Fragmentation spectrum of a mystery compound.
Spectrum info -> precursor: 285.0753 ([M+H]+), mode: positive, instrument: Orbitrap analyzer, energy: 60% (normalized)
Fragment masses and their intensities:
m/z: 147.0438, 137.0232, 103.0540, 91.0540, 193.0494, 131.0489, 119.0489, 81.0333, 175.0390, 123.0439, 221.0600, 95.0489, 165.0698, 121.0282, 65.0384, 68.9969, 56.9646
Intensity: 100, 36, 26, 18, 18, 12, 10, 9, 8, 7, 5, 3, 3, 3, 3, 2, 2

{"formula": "C16H12O5", "class": "Phenylpropanoids and polyketides > Homoisoflavonoids", "groups": "ketone, phenol, benzene ring", "smiles": "O1CC(=Cc2ccc(O)c(O)c2)C(=O)c2ccc(O)cc21", "name": "Sappanone a"}
